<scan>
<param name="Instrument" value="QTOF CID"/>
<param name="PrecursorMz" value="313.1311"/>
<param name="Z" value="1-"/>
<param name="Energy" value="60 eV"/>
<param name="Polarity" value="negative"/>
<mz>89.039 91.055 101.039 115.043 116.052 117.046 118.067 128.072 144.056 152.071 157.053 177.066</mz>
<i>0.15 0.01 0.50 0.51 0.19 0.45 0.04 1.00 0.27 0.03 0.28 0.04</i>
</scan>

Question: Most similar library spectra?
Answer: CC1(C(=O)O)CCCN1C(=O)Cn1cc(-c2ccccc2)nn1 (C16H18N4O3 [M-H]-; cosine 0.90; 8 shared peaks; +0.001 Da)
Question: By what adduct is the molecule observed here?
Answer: [M-H]-
Question: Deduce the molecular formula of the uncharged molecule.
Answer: C16H18N4O3
Question: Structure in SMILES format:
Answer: O=C(O)C1CCCCN1C(=O)Cn1cc(-c2ccccc2)nn1
